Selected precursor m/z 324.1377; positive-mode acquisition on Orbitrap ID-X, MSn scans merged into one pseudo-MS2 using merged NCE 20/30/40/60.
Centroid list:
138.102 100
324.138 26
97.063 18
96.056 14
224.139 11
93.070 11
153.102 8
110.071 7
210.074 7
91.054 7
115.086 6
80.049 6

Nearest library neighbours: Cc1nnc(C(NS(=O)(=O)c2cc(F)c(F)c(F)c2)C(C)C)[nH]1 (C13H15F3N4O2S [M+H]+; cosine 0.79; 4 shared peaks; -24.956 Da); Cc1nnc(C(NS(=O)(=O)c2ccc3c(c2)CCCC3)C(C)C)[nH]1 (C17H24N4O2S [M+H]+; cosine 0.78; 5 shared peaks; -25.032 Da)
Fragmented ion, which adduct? [M+H]+
Molecule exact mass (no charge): 323.1304
Formulas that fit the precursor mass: C15H21N3O3S (+0.2 ppm), C12H19F6NO2 (-4.9 ppm), C17H22ClNO3 (+5.0 ppm); 20 CHNOPSFCl formulas within 5 ppm
Best-fit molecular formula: C15H21N3O3S
Top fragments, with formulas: 138.102 C7H12N3+, 110.071 C5H8N3+, 97.063 C4H7N3+, 96.056 C4H6N3+, 93.070 C7H9+
Structure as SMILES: Cc1c(NC(=O)C2CC23CCS(=O)(=O)CC3)n[nH]c1C1CC1
